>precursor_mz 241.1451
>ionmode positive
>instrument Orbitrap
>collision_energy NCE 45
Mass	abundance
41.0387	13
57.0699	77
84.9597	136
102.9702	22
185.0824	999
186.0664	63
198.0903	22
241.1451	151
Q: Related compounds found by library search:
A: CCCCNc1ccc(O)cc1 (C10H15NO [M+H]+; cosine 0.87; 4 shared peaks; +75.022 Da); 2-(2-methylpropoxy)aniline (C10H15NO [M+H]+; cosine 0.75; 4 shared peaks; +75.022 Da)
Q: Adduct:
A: [M+H]+
Q: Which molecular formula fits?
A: C14H16N4
Q: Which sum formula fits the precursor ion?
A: C14H17N4+
Q: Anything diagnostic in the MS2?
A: 57.0699 = butyl cation
Q: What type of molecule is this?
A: Organoheterocyclic compounds > Quinolines and derivatives > Imidazoquinolines
Q: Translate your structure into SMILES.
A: Nc1nc2ccccc2c2c1ncn2CC(C)C
Q: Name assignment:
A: Imiquimod
